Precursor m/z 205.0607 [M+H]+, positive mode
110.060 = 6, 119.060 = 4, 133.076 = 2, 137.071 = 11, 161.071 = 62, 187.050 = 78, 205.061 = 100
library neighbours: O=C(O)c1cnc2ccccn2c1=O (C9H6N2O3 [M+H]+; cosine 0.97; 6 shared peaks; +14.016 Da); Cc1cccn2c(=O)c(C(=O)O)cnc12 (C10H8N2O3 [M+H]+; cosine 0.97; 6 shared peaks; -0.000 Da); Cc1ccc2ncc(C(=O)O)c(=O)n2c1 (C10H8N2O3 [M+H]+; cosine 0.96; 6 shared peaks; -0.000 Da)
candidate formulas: C10H8N2O3 (-0.3 ppm), C8H10F2N2S (+0.7 ppm), C7H12ClF3O (+2.7 ppm), C6H12F3O2P (+3.5 ppm); 6 CHNOPSFCl formulas within 5 ppm
formula: C10H8N2O3
rdbe: 8
groups: carboxylic acid, pyridine, pyrimidine
smiles: Cc1ccn2c(=O)c(C(=O)O)cnc2c1
instrument: Orbitrap ID-X
collision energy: 20% (normalized)
